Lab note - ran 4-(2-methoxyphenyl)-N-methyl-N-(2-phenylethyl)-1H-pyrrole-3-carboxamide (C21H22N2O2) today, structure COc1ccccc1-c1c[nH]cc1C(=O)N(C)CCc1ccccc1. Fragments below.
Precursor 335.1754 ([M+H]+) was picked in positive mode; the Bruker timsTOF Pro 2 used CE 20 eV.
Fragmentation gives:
200.0715 Th, 1.00 / 335.1763 Th, 0.84 / 162.0923 Th, 0.29 / 105.0708 Th, 0.09 / 136.1132 Th, 0.02
CCS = 177.5
